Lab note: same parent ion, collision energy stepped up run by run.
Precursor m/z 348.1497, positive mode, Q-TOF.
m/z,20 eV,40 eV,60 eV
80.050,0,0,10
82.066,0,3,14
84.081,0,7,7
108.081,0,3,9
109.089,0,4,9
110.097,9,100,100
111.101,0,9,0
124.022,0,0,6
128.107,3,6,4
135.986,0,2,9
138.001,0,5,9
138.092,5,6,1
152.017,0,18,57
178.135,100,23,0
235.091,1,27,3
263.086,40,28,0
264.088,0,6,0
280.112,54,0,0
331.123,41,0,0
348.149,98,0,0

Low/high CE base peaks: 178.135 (C10H16N3+) / 110.097 (C7H12N+).
The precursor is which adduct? [M+H]+. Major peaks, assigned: 331.123 C16H19N4O2S+; 280.112 C13H18N3O2S+; 263.086 C13H15N2O2S+; 235.091 C12H15N2OS+; 178.135 C10H16N3+; 152.017 C7H6NOS+; 110.097 C7H12N+; 82.066 C5H8N+. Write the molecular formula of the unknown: C16H21N5O2S. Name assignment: 2-(2-{2-[(1H-pyrazol-1-yl)methyl]pyrrolidin-1-yl}propanamido)thiophene-3-carboxamide. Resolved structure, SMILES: C(C1CCCN1C(C)C(=O)Nc1sccc1C(N)=O)n1cccn1.
